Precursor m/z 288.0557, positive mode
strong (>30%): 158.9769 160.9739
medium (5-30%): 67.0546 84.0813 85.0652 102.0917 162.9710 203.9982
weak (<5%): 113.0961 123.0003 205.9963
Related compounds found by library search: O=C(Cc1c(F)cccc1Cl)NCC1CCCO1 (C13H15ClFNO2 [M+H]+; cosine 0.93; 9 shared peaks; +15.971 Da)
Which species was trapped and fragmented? [M+H]+
Formulas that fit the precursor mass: C13H15Cl2NO2 (+1.5 ppm), C10H16Cl2FNO3 (-2.5 ppm), C10H11FN3O4P (+4.5 ppm), C14H10ClN3O2 (+7.9 ppm); 40 CHNOPSFCl formulas within 10 ppm
Which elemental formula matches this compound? C13H15Cl2NO2
What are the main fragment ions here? 158.9769 C7H5Cl2+; 102.0917 C5H12NO+; 85.0652 C5H9O+; 84.0813 C5H10N+; 67.0546 C5H7+
Anyone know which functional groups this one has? amide, benzene ring, aryl chloride
2D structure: c1(Cl)cccc(Cl)c1CC(=O)NCC1CCCO1
Which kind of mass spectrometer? Bruker timsTOF Pro 2
Collision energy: 40 eV
Collision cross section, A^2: 159.3
